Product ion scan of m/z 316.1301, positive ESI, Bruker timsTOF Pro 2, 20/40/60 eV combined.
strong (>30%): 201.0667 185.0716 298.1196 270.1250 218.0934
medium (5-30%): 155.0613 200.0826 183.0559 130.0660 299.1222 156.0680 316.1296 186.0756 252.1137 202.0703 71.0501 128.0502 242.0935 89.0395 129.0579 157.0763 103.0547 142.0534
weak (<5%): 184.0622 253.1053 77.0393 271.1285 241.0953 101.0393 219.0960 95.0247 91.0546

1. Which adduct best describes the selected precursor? [M+H]+
2. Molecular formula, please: C16H17N3O4
3. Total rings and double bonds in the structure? 10
4. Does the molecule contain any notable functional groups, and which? carboxylic acid, amide, benzene ring, pyrazole
5. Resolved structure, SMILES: O=C(O)c1ccn(-c2cccc(CNC(=O)C3CCCO3)c2)n1
